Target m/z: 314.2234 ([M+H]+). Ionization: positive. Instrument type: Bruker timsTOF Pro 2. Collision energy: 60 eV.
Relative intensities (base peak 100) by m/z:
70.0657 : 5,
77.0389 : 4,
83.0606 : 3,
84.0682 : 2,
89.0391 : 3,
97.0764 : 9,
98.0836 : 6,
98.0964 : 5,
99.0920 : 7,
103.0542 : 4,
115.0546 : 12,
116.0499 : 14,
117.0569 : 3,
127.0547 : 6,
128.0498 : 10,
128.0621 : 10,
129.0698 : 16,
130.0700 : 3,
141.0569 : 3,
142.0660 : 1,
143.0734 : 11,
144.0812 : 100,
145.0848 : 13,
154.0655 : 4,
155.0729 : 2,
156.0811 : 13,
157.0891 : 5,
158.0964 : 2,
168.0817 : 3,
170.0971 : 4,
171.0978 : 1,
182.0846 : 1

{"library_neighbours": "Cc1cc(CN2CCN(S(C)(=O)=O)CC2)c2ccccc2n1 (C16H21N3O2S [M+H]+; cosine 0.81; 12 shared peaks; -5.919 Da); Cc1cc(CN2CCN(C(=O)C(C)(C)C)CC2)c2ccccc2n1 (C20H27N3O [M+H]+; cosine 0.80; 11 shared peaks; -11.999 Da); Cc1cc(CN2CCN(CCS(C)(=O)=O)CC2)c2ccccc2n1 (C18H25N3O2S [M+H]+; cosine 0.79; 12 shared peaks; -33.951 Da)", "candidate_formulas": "C11H29ClFN7 (+1.4 ppm), C19H27N3O (+2.3 ppm), C18H32ClNO (-3.6 ppm), C13H29F2N3O3 (-5.0 ppm), C12H24FN9 (+7.2 ppm); 11 CHNOPSFCl formulas within 10 ppm", "formula": "C19H27N3O", "precursor_ion": "C19H28N3O+", "smiles": "Cc1cc(CN2CCN(CC(C)(C)O)CC2)c2ccccc2n1"}
